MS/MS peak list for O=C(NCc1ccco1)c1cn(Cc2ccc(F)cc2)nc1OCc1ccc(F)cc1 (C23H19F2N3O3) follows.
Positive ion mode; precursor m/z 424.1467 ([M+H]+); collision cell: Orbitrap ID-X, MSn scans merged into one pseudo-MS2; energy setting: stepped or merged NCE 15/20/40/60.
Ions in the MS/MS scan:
109.0447	100
81.0333	69
219.0566	26
123.0204	15
301.1151	12
83.0290	12
345.1045	9
189.0711	9
424.1471	9
53.0384	6
356.1204	5
57.0134	5
